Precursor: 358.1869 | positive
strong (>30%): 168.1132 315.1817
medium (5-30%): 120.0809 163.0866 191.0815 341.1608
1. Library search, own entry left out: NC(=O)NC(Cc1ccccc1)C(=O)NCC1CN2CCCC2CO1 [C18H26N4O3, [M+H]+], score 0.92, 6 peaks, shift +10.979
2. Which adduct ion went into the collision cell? [M+H]+
3. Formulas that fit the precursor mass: C14H27F3N3O2P (+0.9 ppm), C18H23N5O3 (-1.3 ppm), C12H24N9O2P (+1.6 ppm), C13H26F3N5OS (-3.9 ppm), C15H24FN5O4 (-4.5 ppm); 23 CHNOPSFCl formulas within 5 ppm
4. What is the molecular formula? C18H23N5O3
5. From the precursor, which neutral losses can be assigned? CHNO (isocyanic acid) to 315.1817
6. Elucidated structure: Cc1noc(C2CCN(C(=O)C(Cc3ccccc3)NC(N)=O)CC2)n1
7. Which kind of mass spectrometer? Orbitrap ID-X
8. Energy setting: 15% (normalized)
